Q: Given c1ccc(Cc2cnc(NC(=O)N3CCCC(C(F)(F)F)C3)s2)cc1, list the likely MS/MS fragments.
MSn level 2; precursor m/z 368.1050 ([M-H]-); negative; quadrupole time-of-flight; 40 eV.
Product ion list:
mid-size peaks (5-30%) | 155.061 188.041 [C10H8N2S-] 368.104 [C17H17F3N3OS-]
big peaks (30-100%) | 97.993 [C3H2N2S-] 189.049 [C10H9N2S-] 200.064 220.070 348.098 [C17H16F2N3OS-]
